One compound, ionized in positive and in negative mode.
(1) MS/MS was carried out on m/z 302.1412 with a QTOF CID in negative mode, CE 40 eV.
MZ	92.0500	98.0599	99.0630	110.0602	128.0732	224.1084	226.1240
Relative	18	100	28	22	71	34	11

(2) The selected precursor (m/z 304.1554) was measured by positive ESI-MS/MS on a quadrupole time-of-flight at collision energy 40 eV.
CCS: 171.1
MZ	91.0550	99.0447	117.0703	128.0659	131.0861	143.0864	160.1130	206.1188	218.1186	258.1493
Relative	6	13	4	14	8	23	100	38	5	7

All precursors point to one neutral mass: 303.1485 from 302.1412 as [M-H]-; 303.1481 from 304.1554 as [M+H]+.
formula: C17H21NO4
fragments: from the [M+H]+ precursor, 206.1188 C12H16NO2+; 160.1130 C11H14N+; 143.0864 C11H11+; 131.0861 C10H11+; 99.0447 C5H7O2+
smiles: O=C(C1CCOC1)N1CCC(C(=O)O)(c2ccccc2)CC1
